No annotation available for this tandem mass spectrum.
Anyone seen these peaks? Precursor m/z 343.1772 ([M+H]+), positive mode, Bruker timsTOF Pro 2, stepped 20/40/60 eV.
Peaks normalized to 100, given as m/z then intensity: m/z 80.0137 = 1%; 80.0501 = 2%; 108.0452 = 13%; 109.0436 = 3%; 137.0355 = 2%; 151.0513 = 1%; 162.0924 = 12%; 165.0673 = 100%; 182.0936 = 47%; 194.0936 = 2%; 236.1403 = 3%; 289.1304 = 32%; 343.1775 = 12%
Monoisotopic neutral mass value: 342.1692
Identify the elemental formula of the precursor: C18H23N4O3+
What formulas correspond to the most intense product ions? 289.1304 C14H17N4O3+, 182.0936 C8H12N3O2+, 165.0673 C8H9N2O2+, 162.0924 C10H12NO+, 108.0452 C6H6NO+
Give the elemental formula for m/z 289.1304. C14H17N4O3+
Loss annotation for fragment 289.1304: C4H6
Q: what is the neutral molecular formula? C18H22N4O3
Degrees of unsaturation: 10
Anyone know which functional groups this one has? amide, pyridine, pyrazole
Any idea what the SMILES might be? Cc1c(C(=O)NCc2ccc(OCC3CC3)nc2)nn2c1OCCC2
